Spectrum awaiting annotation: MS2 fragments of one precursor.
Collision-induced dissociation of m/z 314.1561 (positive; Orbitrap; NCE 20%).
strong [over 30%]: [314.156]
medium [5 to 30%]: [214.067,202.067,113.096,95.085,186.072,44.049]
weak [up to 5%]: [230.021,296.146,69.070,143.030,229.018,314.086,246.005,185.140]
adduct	[M+H]+
formula	C16H21F2NO3
groups	amide, benzene ring, aryl fluoride
smiles	C1COCCC1(C)CN(C)C(=O)COc1ccc(F)c(F)c1
